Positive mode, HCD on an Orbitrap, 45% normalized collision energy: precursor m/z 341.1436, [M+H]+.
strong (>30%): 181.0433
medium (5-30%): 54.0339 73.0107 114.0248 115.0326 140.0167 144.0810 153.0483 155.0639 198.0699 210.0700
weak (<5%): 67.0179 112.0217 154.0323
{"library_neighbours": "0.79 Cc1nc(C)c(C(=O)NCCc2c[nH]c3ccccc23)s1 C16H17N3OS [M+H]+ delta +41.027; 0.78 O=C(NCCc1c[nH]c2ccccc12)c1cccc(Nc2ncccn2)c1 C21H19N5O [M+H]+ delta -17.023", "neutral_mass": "340.1358", "candidate_formulas": "C18H20N4OS (+1.6 ppm), C9H20F4N4O5 (-1.9 ppm), C10H21F5N4OS (+2.1 ppm), C13H15F3N8 (-2.5 ppm), C9H21ClN8O4 (-3.2 ppm); 27 CHNOPSFCl formulas within 5 ppm", "formula": "C18H20N4OS", "fragments": "210.0700 C9H12N3OS+, 198.0699 C8H12N3OS+, 181.0433 C8H9N2OS+, 155.0639 C7H11N2S+, 153.0483 C7H9N2S+, 144.0810 C10H10N+, 140.0167 C6H6NOS+, 115.0326 C4H7N2S+", "class": "Indoles and derivatives / Indoles", "groups": "amide; benzene ring; indole; thiazole", "name": "2-(cyclopropylamino)-N-[2-(1H-indol-3-yl)ethyl]-4-methyl-1,3-thiazole-5-carboxamide", "smiles": "Cc1nc(NC2CC2)sc1C(=O)NCCc1c[nH]c2ccccc12"}
